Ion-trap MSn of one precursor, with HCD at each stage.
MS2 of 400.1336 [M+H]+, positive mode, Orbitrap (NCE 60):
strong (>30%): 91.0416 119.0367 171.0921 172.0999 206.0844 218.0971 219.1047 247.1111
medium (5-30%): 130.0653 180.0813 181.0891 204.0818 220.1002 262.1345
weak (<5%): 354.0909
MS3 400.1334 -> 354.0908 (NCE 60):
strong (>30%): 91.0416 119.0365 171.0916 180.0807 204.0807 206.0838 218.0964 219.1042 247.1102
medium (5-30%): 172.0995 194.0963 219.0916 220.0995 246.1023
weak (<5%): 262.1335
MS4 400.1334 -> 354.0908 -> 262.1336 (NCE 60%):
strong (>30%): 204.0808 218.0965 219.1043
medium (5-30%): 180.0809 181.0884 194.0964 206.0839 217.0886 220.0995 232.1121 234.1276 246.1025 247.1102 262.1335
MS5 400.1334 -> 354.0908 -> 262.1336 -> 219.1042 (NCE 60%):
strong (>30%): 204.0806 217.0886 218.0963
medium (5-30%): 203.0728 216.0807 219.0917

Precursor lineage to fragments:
C20H22N3O4S+ -(C2H6O)-> C18H16N3O3S+
- Formula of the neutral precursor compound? C20H21N3O4S
- SMILES: CCOC(=O)c1cccc(NS(=O)(=O)c2cc(-c3cc(C)[nH]n3)ccc2C)c1
- Can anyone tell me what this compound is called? ETHYL 3-[2-METHYL-5-(3-METHYL-1H-PYRAZOL-5-YL)BENZENESULFONAMIDO]BENZOATE
